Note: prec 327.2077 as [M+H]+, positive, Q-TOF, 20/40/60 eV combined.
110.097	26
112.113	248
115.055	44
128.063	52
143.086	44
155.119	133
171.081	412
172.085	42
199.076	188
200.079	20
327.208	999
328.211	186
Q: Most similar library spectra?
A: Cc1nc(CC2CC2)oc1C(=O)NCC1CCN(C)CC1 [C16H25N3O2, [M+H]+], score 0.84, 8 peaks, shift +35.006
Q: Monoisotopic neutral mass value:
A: 326.1994
Q: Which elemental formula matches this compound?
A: C20H26N2O2
Q: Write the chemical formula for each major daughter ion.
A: 199.076 C13H11O2+, 171.081 C12H11O+, 155.119 C8H15N2O+, 143.086 C11H11+, 128.063 C10H8+, 115.055 C9H7+, 112.113 C7H14N+
Q: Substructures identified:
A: amide; secondary amine; benzene ring; piperidine; furan
Q: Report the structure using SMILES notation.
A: CC1(CNC(=O)Cc2coc3cc4c(cc23)CCC4)CCNCC1
Q: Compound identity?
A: 2-{5H,6H,7H-indeno[5,6-b]furan-3-yl}-N-[(4-methylpiperidin-4-yl)methyl]acetamide
